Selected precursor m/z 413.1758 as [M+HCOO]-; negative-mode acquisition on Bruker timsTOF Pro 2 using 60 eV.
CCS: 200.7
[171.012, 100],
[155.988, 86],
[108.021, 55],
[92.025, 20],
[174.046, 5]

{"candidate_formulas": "C18H28N2O4S (+1.7 ppm), C16H31ClFN2O2P (-5.4 ppm), C20H26F2O4 (-6.3 ppm), C18H29ClN4S (-6.9 ppm); 65 CHNOPSFCl formulas within 10 ppm", "formula": "C18H28N2O4S", "smiles": "CC1CCCN(C(=O)CCCOc2ccc(S(C)(=O)=O)cc2)C1CN"}
